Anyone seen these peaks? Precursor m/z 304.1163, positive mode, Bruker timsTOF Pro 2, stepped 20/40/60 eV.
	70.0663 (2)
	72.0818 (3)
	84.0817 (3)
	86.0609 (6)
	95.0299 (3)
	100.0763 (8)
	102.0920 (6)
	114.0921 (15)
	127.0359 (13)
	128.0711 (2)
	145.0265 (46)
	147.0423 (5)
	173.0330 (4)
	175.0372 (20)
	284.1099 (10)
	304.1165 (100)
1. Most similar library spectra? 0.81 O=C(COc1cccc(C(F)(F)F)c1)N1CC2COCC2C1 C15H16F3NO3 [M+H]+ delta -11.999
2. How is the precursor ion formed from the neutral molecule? [M+H]+
3. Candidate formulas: C10H22ClNO7 (+1.8 ppm), C14H16F3NO3 (+2.6 ppm), C9H19F2N3O4S (+8.5 ppm), C13H18FNO6 (-9.2 ppm); 42 CHNOPSFCl formulas within 10 ppm
4. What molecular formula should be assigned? C14H16F3NO3
5. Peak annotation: 175.0372 C8H6F3O+; 145.0265 C7H4F3+; 114.0921 C6H12NO+
6. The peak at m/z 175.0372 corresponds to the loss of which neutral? C6H11NO2
7. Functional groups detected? amide; benzene ring; trifluoromethyl
8. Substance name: 1-(1,4-oxazepan-4-yl)-2-[3-(trifluoromethyl)phenoxy]ethan-1-one
9. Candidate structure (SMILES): O=C(COc1cccc(C(F)(F)F)c1)N1CCCOCC1
